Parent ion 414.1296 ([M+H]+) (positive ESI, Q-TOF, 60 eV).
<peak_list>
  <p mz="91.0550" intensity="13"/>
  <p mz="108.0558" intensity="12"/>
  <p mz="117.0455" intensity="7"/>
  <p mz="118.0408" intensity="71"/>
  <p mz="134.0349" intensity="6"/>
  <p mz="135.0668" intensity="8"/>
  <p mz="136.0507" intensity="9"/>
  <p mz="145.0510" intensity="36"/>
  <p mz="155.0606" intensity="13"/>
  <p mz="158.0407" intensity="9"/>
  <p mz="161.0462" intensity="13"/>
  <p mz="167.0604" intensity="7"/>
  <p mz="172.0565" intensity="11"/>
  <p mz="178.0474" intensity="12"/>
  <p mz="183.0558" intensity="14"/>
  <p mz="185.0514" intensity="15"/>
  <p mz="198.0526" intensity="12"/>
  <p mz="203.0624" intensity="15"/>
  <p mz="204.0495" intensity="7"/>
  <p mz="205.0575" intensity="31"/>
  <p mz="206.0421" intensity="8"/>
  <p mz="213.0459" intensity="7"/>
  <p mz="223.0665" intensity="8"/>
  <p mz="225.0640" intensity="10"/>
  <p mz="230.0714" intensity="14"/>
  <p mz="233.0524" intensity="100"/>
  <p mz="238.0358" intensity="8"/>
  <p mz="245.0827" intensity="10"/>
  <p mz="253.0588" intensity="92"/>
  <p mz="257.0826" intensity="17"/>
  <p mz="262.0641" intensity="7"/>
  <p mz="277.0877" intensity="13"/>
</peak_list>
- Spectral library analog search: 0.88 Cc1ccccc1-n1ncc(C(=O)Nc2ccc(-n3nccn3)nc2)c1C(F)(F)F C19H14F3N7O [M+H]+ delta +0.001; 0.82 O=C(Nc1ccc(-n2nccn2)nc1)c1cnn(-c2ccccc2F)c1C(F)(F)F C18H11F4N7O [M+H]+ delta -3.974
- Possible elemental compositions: C19H14F3N7O (+2.7 ppm), C13H16FN9O6 (+3.8 ppm), C14H21ClN9O2P (-5.1 ppm), C22H21FNO4P (+7.5 ppm), C26H20ClNO2 (+9.8 ppm); 181 CHNOPSFCl formulas within 10 ppm
- Give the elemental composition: C19H14F3N7O
- Elemental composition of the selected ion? C19H15F3N7O+
- Label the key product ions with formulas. 253.0588 C12H8F3N2O+, 233.0524 C12H7F2N2O+, 145.0510 C7H5N4+
- Calculate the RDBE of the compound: 15
- Structure, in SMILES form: c1ccc(-n2ncc(C(=O)Nc3ccc(-n4nccn4)nc3)c2C(F)(F)F)cc1C
- Known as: 1-(3-methylphenyl)-N-[6-(2H-1,2,3-triazol-2-yl)pyridin-3-yl]-5-(trifluoromethyl)-1H-pyrazole-4-carboxamide
